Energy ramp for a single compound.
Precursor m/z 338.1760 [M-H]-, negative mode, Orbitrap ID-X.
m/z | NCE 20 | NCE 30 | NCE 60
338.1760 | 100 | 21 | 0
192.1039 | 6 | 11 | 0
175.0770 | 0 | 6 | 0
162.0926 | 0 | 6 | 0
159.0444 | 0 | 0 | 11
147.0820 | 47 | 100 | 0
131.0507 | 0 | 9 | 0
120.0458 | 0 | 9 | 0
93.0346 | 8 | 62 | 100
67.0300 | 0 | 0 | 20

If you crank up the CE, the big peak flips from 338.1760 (C21H24NO3-) to 93.0346 (C6H5O-).
Assigned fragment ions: 192.1039 C11H14NO2-; 147.0820 C10H11O-; 93.0346 C6H5O-
Molecular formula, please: C21H25NO3
Proposed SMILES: CC(O)(CCc1ccccc1)C(=O)NC1CCCOc2ccccc21
